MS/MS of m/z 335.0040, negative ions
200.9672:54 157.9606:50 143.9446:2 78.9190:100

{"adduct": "[M-H]-", "formula": "C14H13BrN2O3", "groups": "carboxylic acid, amide, benzene ring, aryl bromide", "smiles": "Cn1cc(Br)cc1C(=O)NCc1cccc(C(=O)O)c1", "name": "3-{[(4-bromo-1-methyl-1H-pyrrol-2-yl)formamido]methyl}benzoic acid", "instrument": "Bruker timsTOF Pro 2", "collision_energy": "40 eV", "ccs": "177.8"}
